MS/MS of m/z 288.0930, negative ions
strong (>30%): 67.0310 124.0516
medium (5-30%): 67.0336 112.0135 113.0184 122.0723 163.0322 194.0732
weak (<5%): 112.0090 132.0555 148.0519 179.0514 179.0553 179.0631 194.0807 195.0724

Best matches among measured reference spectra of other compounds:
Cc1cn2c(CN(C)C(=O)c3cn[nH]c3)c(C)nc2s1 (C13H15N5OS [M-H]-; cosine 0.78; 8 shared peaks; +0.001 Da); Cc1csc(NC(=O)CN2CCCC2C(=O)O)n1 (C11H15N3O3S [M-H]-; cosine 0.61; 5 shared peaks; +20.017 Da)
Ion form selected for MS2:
[M-H]-
Write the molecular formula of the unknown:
C13H15N5OS
In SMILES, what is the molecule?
Cc1cn2c(CN(C)C(=O)c3cc[nH]n3)c(C)nc2s1
Which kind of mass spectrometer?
Bruker timsTOF Pro 2
Energy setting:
40 eV
CCS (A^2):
166.4
